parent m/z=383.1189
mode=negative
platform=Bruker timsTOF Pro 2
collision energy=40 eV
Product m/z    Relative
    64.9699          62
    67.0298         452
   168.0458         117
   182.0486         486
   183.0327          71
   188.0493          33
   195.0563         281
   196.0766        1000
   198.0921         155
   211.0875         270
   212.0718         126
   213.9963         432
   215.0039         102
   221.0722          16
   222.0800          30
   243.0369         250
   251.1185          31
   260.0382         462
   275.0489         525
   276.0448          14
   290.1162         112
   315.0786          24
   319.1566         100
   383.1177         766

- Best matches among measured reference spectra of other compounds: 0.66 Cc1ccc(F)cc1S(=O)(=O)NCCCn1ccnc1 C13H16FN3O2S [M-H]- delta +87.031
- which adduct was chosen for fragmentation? [M-H]-
- Possible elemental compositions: C12H26ClN6O2PS (-0.6 ppm), C13H19F3N4O6 (+1.3 ppm), C19H20N4O3S (+1.5 ppm), C23H22ClFO2 (-8.0 ppm); 133 CHNOPSFCl formulas within 10 ppm
- What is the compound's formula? C19H20N4O3S
- Peak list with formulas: 275.0489 C13H11N2O3S-, 260.0382 C13H10NO3S-, 213.9963 C11H4NO2S-, 196.0766 C13H10NO-, 67.0298 C3H3N2-
- Report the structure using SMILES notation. CCN1C(=O)c2cccc3c(S(=O)(=O)NCCCn4ccnc4)ccc1c23
